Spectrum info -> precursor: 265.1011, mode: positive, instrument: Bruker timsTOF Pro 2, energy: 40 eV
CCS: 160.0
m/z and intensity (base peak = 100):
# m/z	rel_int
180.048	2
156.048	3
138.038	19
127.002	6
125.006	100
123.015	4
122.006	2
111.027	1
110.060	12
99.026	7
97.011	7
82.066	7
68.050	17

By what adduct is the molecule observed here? [M+H]+
Determine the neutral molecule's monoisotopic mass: 264.0932
Give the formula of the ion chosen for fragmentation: C13H17N2O2S+
Q: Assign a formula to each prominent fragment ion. 138.038 C7H8NS+, 125.006 C6H5OS+, 110.060 C6H8NO+, 97.011 C5H5S+, 68.050 C4H6N+
How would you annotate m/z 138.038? C7H8NS+
Neutral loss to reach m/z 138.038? C6H9NO2
Formula: C13H16N2O2S
How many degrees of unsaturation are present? 7
Detected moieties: amide, thiophene
Identify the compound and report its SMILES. Cc1ccc(C(=O)N(C)Cc2c(C)noc2C)s1
State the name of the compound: N-[(3,5-dimethyl-1,2-oxazol-4-yl)methyl]-N,5-dimethylthiophene-2-carboxamide
